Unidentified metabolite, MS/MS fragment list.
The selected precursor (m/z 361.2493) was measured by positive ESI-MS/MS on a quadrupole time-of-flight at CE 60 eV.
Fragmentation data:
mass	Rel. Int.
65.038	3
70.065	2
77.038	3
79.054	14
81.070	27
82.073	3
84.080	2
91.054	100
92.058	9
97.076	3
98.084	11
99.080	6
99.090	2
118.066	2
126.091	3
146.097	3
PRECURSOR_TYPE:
[M+H]+
Composition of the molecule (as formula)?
C21H32N2O3
Structure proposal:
C1CCN(C(=O)C(C)OCC2CCCCO2)CCN1Cc1ccccc1
